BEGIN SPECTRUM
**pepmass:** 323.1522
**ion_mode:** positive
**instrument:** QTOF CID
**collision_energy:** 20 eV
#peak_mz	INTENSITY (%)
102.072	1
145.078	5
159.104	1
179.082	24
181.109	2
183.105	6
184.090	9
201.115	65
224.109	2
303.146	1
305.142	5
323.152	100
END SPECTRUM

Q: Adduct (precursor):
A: [M+H]+
Q: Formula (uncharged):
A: C15H19FN4O3
Q: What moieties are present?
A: amide, aniline nitrogen, pyrrolidine, furan
Q: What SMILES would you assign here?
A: Cc1nnc(N2CC(F)CC2CNC(=O)CCc2ccoc2)o1
Q: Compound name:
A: N-{[(2S,4S)-4-fluoro-1-(5-methyl-1,3,4-oxadiazol-2-yl)pyrrolidin-2-yl]methyl}-3-(furan-3-yl)propanamide
